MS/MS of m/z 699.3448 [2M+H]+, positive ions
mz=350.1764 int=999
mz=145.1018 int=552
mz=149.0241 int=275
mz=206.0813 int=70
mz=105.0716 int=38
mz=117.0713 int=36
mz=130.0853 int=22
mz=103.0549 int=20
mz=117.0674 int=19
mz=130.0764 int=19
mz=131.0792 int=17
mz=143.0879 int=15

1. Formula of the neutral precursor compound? C22H23NO3
2. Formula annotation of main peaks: 350.1764 C22H24NO3+, 149.0241 C8H5O3+, 145.1018 C11H13+, 117.0713 C9H9+, 105.0716 C8H9+
3. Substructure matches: carboxylic acid, amide, benzene ring
4. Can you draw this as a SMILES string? Cc1ccccc1C1CC(N(C(=O)c2ccc(C(=O)O)cc2)C2CC2)C1
5. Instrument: Bruker timsTOF Pro 2
6. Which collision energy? stepped 20/40/60 eV
7. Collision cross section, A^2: 278.8
